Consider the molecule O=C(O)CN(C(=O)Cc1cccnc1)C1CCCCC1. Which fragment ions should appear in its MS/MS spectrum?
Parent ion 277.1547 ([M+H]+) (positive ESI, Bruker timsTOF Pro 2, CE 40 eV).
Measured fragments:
195.0772;58
149.0717;159
138.0555;999
120.0448;407
112.1125;24
93.0574;274
92.0496;113
83.0853;21
